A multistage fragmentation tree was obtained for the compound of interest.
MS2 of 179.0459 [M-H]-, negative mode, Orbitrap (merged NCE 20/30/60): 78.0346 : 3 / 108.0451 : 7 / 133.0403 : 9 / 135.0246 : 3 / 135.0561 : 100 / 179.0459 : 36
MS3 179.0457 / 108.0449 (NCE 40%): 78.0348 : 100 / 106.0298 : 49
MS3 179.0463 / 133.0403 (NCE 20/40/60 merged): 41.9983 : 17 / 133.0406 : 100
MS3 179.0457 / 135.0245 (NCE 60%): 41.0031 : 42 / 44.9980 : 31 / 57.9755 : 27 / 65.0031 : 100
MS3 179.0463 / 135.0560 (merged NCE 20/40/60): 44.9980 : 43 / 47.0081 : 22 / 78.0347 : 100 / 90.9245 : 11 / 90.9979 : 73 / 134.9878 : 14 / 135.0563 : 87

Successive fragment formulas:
C8H7N2O3-, minus C2HNO2 gives C6H6NO-
C8H7N2O3-, minus CH2O2 gives C7H5N2O-
C8H7N2O3-, minus CO2 gives C7H7N2O-
formula: C8H8N2O3
name: Nicotinuric acid
smiles: O=C(O)CNC(=O)c1cccnc1
